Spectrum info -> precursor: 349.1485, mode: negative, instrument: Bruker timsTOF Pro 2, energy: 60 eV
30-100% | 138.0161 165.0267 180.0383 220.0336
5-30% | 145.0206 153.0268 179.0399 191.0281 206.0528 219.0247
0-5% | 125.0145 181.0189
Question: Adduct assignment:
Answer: [M-H]-
Question: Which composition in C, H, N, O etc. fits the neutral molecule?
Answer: C17H20F2N4O2
Question: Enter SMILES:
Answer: CC(C)C(Nc1cnc2cc(F)c(F)cc2n1)C(=O)N1CCOCC1
